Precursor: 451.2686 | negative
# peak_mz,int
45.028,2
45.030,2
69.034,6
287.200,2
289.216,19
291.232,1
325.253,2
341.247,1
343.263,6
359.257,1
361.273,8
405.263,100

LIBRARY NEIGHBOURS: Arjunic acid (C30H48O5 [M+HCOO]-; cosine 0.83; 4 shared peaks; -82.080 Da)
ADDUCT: [M+HCOO]-
CANDIDATE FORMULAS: C19H39ClN4O3 (-1.7 ppm), C18H31FN10 (-3.3 ppm), C24H38O5 (-3.8 ppm); 14 CHNOPSFCl formulas within 5 ppm
FORMULA: C24H38O5
NP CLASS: Terpenoids > Steroids
GROUPS: carboxylic acid; ketone; alcohol; steroid-type tetracycle
SMILES: C1C(O)C2C(CC(O)C3(C)C(C(C)CCC(=O)O)CCC23)C2(C)CCC(=O)CC12
NAME: 7 alpha,12alpha-Dihydroxy-3-ketocholanic acid
REPORTED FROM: Pimelobacter simplex
INSTRUMENT: Orbitrap ID-X, MSn scans merged into one pseudo-MS2
COLLISION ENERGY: NCE 15/20/40/60 merged
